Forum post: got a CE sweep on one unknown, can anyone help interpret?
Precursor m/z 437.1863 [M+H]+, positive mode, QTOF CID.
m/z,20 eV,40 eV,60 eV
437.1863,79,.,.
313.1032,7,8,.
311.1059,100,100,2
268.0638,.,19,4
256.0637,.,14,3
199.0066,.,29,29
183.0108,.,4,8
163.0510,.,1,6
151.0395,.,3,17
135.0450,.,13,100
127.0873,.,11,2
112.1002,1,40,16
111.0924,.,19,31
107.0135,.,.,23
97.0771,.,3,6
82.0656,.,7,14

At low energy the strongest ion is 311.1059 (C14H19N2O4S+), but at high energy 135.0450 (C8H7O2+) outgrows it.
Molecular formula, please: C20H28N4O5S
Write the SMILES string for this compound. CC(C)(C)c1nc(CN2CCCN(S(=O)(=O)c3ccc4c(c3)OCCO4)CC2)no1
